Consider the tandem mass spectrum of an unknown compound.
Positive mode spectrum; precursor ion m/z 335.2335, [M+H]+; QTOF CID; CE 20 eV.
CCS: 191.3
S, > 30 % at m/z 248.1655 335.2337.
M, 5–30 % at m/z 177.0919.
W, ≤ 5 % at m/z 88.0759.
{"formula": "C19H30N2O3", "smiles": "CC(C)OCc1ccc(C(=O)NCC(C)(C)N2CCOCC2)cc1", "name": "N-[2-methyl-2-(morpholin-4-yl)propyl]-4-[(propan-2-yloxy)methyl]benzamide"}
